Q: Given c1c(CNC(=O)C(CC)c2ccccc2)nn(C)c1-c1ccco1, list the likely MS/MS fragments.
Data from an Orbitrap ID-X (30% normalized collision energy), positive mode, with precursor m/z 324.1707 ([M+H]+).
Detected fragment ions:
91.0539	7	C7H7+
119.0853	10	C9H11+
161.0708	100	C9H9N2O+
178.0977	3	C9H12N3O+
